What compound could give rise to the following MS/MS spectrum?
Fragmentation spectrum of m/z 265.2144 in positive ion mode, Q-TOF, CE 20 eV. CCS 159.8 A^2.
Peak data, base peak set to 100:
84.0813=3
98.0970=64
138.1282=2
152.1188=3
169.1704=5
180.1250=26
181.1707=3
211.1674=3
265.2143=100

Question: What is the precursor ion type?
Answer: [M+H]+
Question: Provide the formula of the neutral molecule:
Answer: C13H24N6
Question: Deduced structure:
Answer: CN(CC1CC1)CC1CCN(Cc2nnn(C)n2)C1
